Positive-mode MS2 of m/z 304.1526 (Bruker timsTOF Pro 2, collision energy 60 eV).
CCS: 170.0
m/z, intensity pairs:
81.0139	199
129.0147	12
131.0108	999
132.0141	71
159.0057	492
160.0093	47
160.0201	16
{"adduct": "[M+H]+", "neutral_mass": "303.1446", "precursor_ion": "C15H21F3NO2+", "fragments": "159.0057 C7H2F3O+; 131.0108 C6H2F3+", "formula": "C15H20F3NO2", "rdbe": "5", "groups": "amide, alcohol, benzene ring, aryl fluoride", "smiles": "OCCC(CNC(=O)c1cc(F)c(F)c(F)c1)CC(C)C"}
